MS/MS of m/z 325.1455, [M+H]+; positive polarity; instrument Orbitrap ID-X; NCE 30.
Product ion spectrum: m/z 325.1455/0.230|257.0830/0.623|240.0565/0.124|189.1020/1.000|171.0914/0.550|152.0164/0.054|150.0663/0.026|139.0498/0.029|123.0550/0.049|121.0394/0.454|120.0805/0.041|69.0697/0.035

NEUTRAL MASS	324.1386
PRECURSOR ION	C18H18FN4O+
FRAGMENTS	257.0830 C13H10FN4O+, 240.0565 C13H7FN3O+, 69.0697 C5H9+
FORMULA	C18H17FN4O
RDBE	12
GROUPS	aniline nitrogen; benzene ring; pyridine; aryl fluoride
SMILES	Fc1cccc(-c2noc(-c3cccnc3NC3CCCC3)n2)c1
